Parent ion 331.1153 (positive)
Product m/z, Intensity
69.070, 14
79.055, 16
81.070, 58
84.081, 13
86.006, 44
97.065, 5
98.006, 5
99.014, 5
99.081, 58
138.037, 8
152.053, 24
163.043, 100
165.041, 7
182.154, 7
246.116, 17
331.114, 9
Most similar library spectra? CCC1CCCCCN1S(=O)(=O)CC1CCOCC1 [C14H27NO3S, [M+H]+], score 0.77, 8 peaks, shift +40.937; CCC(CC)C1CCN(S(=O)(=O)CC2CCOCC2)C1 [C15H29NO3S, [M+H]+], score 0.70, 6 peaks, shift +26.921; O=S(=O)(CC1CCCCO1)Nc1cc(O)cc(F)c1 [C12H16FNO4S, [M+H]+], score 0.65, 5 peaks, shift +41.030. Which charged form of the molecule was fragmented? [M+H]+. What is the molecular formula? C14H22N2O3S2. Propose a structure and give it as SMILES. O=S(=O)(CC1CCOCC1)N1CCCCC1c1nccs1. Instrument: Bruker timsTOF Pro 2. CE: 40 eV. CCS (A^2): 174.3.
